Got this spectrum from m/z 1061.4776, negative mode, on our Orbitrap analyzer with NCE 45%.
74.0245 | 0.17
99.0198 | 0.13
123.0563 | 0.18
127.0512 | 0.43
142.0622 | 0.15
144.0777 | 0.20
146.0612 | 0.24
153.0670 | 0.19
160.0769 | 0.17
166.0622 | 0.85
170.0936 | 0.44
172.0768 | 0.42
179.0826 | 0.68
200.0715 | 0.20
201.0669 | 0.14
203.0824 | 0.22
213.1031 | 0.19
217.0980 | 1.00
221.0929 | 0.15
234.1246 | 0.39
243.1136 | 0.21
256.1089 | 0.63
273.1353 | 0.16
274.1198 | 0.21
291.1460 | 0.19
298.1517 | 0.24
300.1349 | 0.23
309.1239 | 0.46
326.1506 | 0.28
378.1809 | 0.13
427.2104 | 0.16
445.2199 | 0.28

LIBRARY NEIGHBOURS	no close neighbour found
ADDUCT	[M-H]-
FORMULA	C54H66N10O13
FRAGMENTS	326.1506 C18H20N3O3-; 217.0980 C12H13N2O2-; 203.0824 C11H11N2O2-; 179.0826 C9H11N2O2-; 146.0612 C9H8NO-
DIAGNOSTIC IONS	74.0245 = glycinate
SMILES	CC(NC(=O)C(Cc1ccccc1)NC(=O)C(CCC(N)=O)NC(=O)CNC(=O)C1CCCN1C(=O)C(Cc1ccccc1)NC(=O)C(N)Cc1ccc(O)cc1)C(=O)NC(Cc1ccccc1)C(=O)NC(CO)C(=O)O
NAME	chemerin C-terminal peptide
